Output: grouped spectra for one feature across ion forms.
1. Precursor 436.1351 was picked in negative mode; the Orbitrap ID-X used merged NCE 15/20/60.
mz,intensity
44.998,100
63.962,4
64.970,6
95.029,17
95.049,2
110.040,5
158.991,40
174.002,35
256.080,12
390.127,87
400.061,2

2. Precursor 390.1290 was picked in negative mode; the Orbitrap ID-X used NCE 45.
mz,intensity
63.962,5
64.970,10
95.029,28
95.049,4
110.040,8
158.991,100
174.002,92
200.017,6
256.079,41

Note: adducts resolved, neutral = 391.1369 from 436.1351 as [M+HCOO]-, 391.1363 from 390.1290 as [M-H]-.
Formula	C19H22FN3O3S
Smiles	C(=O)(CC1CCCCN1S(=O)(=O)c1ccc(F)cc1)NCc1cccnc1
